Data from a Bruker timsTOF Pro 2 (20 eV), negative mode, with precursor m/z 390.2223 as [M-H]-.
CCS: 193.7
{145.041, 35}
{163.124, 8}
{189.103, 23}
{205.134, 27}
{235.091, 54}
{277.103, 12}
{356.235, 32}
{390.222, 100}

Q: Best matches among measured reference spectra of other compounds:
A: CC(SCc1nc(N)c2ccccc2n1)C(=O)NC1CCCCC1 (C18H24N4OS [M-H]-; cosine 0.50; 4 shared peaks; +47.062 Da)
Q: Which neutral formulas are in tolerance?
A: C21H33N3O2S (+0.6 ppm), C13H29N9O5 (+1.1 ppm), C18H32ClF2N5 (-4.7 ppm), C13H32ClF2N7O2 (+5.5 ppm), C19H32F3N3S (+6.8 ppm); 47 CHNOPSFCl formulas within 10 ppm
Q: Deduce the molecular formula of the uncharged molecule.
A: C21H33N3O2S
Q: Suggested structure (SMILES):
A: CN(C(=O)CSCC(=O)Nc1ccccc1NC(C)(C)C)C1CCCCC1
Q: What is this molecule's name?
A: 2-[({[2-(tert-butylamino)phenyl]carbamoyl}methyl)sulfanyl]-N-cyclohexyl-N-methylacetamide
